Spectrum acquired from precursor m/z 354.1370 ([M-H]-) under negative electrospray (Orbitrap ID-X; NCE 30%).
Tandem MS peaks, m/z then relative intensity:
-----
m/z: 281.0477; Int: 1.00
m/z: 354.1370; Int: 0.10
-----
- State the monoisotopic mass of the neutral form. 355.1451
- Based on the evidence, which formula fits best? C20H22ClN3O
- What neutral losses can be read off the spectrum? C4H11N (diethylamine) to 281.0477
- Identify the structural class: Organoheterocyclic compounds > Quinolines and derivatives > Aminoquinolines and derivatives
- Proposed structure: CCN(CC)Cc1cc(Nc2ccnc3cc(Cl)ccc23)ccc1O
- Compound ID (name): amodiaquine
